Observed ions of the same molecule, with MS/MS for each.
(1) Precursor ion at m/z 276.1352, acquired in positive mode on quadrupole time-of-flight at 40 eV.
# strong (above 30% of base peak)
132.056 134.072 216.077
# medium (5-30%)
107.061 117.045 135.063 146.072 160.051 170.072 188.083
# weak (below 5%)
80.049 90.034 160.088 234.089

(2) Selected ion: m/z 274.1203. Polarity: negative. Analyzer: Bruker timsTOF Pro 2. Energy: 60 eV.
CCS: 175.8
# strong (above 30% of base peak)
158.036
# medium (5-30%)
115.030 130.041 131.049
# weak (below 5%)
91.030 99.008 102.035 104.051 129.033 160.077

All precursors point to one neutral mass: 275.1279 from 276.1352 as [M+H]+, 275.1276 from 274.1203 as [M-H]-.
Elemental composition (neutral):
C14H17N3O3
Product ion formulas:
from the [M+H]+ precursor, 216.077 C11H10N3O2+, 188.083 C10H10N3O+, 170.072 C10H8N3+, 134.072 C7H8N3+, 132.056 C7H6N3+
SMILES:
CC(C)n1cc2ccc(NC(=O)CCC(=O)O)cc2n1
Best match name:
3-{[2-(propan-2-yl)-2H-indazol-6-yl]carbamoyl}propanoic acid
